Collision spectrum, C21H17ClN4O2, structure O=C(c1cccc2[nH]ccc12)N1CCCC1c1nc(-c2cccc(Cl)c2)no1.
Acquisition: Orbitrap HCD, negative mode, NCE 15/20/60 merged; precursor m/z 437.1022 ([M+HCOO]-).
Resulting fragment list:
391.0966; 100.0 | 254.0926; 21.5 | 239.0812; 6.9 | 238.0980; 2.6 | 211.0866; 14.1 | 209.0708; 6.2 | 198.0298; 16.7 | 160.0397; 4.0 |
147.0555; 2.5 | 141.0449; 5.2 | 116.0499; 8.9 | 44.9977; 8.9 | 41.9980; 7.0
